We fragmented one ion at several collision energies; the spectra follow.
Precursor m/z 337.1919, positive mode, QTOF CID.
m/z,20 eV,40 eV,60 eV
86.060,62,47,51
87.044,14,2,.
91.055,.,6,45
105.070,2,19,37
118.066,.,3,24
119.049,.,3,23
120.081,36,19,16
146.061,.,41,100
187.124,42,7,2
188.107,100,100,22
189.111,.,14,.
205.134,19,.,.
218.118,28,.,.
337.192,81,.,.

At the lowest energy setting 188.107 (C12H14NO+) is the base peak; at the highest, 146.061 (C9H8NO+) is.
Ionization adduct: [M+H]+. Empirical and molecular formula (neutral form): C21H24N2O2. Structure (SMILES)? C(CNC(=O)CCc1ccccc1)CC(=O)N1Cc2ccccc2C1.
